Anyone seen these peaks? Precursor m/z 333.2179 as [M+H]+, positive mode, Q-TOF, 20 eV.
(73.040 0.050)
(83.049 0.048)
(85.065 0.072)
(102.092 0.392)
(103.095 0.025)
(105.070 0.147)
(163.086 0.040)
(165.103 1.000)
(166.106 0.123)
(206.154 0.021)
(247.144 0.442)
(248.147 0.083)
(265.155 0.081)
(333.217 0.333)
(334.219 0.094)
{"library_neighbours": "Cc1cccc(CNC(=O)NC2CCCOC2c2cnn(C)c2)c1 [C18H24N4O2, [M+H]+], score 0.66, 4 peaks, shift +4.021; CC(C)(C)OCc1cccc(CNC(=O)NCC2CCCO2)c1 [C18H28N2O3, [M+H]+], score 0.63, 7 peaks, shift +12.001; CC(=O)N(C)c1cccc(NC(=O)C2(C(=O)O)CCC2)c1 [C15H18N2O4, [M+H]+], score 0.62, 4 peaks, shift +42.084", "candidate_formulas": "C19H28N2O3 (+1.9 ppm), C13H29N6O2P (+5.0 ppm), C14H28F4N2O2 (+5.8 ppm), C17H27F3N2O (+9.3 ppm); 19 CHNOPSFCl formulas within 10 ppm", "formula": "C19H28N2O3", "smiles": "CC1(NC(=O)NCc2cccc(COC3CCCC3)c2)CCOC1"}
